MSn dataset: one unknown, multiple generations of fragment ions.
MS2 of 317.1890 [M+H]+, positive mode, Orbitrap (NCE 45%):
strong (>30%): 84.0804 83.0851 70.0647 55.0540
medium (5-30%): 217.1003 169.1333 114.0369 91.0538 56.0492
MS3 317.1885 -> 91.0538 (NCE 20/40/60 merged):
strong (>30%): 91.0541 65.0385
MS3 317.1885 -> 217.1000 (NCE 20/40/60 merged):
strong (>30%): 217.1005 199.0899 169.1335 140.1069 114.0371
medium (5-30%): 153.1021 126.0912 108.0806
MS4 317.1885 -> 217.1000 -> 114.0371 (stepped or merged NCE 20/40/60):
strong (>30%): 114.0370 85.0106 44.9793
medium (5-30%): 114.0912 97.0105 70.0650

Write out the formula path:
C15H29N2O3S+ -(C8H22N2O3S)-> C7H7+
C15H29N2O3S+ -(C6H12O)-> C9H17N2O2S+ -(C4H9NO2)-> C5H8NS+
formula	C15H28N2O3S
name	4-[1-(cyclohexanesulfonyl)piperidin-4-yl]morpholine
smiles	O=S(=O)(C1CCCCC1)N1CCC(N2CCOCC2)CC1
